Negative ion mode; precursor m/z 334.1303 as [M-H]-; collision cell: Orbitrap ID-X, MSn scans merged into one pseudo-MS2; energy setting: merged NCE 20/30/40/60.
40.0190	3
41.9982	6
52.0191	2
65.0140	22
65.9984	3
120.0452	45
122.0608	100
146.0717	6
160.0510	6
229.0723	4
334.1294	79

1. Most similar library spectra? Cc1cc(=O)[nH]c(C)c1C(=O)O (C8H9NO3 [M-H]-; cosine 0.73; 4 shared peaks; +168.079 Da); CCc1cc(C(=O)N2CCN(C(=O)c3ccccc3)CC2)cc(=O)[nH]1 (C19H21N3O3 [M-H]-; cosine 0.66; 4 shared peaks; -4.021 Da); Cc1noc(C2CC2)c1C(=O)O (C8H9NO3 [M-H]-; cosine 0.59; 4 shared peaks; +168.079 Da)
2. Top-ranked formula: C18H17N5O2
3. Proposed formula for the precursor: C18H16N5O2-
4. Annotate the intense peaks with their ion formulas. 122.0608 C7H8NO-; 120.0452 C7H6NO-; 41.9982 CNO-
5. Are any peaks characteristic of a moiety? 41.9982 = cyanate
6. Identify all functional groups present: amide, phenol, aniline nitrogen, benzene ring, pyrimidine
7. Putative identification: Lck inhibitor 2
8. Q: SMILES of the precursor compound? Cc1ccc(O)cc1Nc1ccnc(Nc2cccc(C(N)=O)c2)n1
